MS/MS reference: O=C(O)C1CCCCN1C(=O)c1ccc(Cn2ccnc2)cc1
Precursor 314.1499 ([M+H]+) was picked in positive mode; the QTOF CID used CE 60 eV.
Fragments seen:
82.0651 (16), 89.0385 (13), 90.0466 (45), 91.0545 (100), 105.0705 (6), 107.0496 (9), 116.0603 (4), 118.0419 (20), 128.0624 (4), 129.0699 (5), 130.0654 (9), 144.0811 (7), 145.0875 (4), 172.1121 (7), 173.1205 (27)
